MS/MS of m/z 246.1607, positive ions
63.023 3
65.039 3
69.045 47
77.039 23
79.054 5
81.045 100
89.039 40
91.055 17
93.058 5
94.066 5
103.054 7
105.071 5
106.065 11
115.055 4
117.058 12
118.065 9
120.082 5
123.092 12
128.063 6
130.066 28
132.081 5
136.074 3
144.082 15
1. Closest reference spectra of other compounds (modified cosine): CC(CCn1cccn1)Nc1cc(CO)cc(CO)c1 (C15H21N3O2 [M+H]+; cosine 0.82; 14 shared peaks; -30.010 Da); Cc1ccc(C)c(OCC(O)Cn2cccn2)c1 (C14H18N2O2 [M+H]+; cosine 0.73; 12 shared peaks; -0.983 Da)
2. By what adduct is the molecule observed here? [M+H]+
3. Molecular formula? C14H19N3O
4. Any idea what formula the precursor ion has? C14H20N3O+
5. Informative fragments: 91.055 = benzyl/tropylium, 77.039 = phenyl
6. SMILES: CC(CCn1cccn1)Nc1cccc(CO)c1
7. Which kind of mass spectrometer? Bruker timsTOF Pro 2
8. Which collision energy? 60 eV
9. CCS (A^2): 156.1
